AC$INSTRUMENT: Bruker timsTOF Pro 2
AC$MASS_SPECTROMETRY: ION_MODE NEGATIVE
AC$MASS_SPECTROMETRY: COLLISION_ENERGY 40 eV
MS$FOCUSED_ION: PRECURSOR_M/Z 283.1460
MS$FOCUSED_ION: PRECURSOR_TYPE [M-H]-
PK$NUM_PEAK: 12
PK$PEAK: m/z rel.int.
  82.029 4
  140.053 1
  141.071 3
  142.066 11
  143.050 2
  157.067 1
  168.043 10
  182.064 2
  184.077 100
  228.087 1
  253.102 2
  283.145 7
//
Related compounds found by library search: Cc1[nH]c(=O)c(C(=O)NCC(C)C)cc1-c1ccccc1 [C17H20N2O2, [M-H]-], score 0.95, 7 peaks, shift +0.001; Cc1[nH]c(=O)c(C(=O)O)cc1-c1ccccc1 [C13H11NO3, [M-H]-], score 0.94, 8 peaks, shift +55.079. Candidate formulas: C17H20N2O2 (+2.8 ppm), C14H24ClF3 (+5.0 ppm), C10H25FN4S2 (+9.9 ppm); 23 CHNOPSFCl formulas within 10 ppm. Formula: C17H20N2O2. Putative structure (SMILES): CCC(C)NC(=O)c1cc(-c2ccccc2)c(C)[nH]c1=O.
